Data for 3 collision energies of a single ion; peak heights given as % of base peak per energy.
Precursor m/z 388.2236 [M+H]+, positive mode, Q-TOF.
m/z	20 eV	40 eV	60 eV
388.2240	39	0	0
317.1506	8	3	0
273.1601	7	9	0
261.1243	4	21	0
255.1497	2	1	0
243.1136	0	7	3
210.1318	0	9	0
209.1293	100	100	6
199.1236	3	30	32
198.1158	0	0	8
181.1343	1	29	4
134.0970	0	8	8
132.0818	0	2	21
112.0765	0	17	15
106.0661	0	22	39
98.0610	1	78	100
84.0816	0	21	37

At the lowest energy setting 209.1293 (C11H17N2O2+) is the base peak; at the highest, 98.0610 (C5H8NO+) is.
Main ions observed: 261.1243 C14H17N2O3+; 209.1293 C11H17N2O2+; 199.1236 C13H15N2+; 181.1343 C10H17N2O+; 132.0818 C9H10N+; 112.0765 C6H10NO+; 106.0661 C7H8N+; 98.0610 C5H8NO+
Empirical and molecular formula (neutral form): C21H29N3O4
Which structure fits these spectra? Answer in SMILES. CC(Cc1ccc(NC(=O)C2CCCN(C(=O)N3CCCC3)C2)cc1)C(=O)O
